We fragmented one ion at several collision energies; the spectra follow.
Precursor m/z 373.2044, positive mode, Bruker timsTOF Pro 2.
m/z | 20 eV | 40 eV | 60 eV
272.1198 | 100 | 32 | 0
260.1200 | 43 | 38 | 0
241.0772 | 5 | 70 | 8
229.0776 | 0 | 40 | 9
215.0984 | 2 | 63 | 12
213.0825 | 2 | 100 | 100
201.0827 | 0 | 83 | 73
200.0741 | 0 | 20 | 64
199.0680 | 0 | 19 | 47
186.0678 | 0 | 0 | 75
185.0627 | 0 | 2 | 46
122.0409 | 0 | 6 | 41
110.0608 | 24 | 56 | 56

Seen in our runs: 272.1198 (C15H15FN3O+) tops the low-energy scan, 213.0825 (C13H10FN2+) tops the high-energy scan.
Adduct	[M+H]+
Fragments	272.1198 C15H15FN3O+; 260.1200 C14H15FN3O+; 241.0772 C14H10FN2O+; 229.0776 C13H10FN2O+; 215.0984 C13H12FN2+; 213.0825 C13H10FN2+; 201.0827 C12H10FN2+; 200.0741 C12H9FN2+
Formula	C20H25FN4O2
Smiles	CN1C(=O)CC(CNC(=O)C(C)(C)C)C1c1cnn(-c2ccc(F)cc2)c1
